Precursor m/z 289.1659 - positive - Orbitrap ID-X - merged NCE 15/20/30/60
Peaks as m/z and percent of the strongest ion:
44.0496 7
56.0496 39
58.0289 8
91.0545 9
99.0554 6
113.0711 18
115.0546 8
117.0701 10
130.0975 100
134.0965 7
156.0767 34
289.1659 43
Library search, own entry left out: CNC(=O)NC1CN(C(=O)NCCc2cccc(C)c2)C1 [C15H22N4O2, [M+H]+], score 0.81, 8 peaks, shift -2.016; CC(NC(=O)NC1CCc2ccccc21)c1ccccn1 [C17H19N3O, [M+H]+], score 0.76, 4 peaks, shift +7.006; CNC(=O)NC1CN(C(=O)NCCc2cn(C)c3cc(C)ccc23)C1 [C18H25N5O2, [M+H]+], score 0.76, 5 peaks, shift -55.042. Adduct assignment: [M+H]+. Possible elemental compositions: C15H20N4O2 (0.0 ppm), C8H20N10S (-2.4 ppm), C10H23F3N4S (-3.2 ppm); 10 CHNOPSFCl formulas within 5 ppm. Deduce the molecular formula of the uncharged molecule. C15H20N4O2. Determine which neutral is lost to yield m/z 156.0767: C9H11N. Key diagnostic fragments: 91.0545 = benzyl/tropylium. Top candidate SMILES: c1ccccc1C1CC1NC(=O)N1CC(NC(=O)NC)C1.
